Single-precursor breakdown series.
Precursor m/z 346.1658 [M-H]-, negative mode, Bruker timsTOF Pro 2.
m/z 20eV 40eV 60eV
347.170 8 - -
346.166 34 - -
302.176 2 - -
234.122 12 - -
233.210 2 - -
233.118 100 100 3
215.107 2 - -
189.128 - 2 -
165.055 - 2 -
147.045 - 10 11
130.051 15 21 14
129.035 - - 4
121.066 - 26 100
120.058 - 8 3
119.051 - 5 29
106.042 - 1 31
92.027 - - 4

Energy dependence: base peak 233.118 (C14H17O3-) at low CE -> 121.066 (C8H9O-) at high CE.
What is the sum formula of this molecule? C19H25NO5
Which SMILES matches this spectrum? O=C(O)C1COCCN1C(=O)CCc1cccc(OC2CCCC2)c1
